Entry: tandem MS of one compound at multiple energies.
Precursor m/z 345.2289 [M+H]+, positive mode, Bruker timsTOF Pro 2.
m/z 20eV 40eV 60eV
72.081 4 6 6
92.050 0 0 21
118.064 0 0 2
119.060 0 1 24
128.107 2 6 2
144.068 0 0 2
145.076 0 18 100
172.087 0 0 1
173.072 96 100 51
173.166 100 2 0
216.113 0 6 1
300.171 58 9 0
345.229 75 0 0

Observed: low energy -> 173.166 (C9H21N2O+) base peak; high energy -> 145.076 (C9H9N2+) base peak.
FRAGMENTS: 300.171 C17H22N3O2+, 173.166 C9H21N2O+, 173.072 C10H9N2O+, 145.076 C9H9N2+, 119.060 C7H7N2+, 92.050 C6H6N+
FORMULA: C19H28N4O2
SMILES: Cc1cccn2cc(CC(=O)N(CCN(C)C)CC3CCCO3)nc12
